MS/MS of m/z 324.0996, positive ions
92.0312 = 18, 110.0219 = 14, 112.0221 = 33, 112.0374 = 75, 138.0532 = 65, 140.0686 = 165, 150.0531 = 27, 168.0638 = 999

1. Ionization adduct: [M+H]+
2. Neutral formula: C12H16F3N3O2S
3. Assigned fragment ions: 168.0638 C6H9F3NO+; 140.0686 C5H9F3N+; 112.0374 C3H5F3N+
4. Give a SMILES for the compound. CC(NC(=O)C1COCCN1CC(F)(F)F)c1nccs1
5. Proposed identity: N-[1-(1,3-thiazol-2-yl)ethyl]-4-(2,2,2-trifluoroethyl)morpholine-3-carboxamide
6. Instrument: Bruker timsTOF Pro 2
7. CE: 40 eV
8. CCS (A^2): 163.5
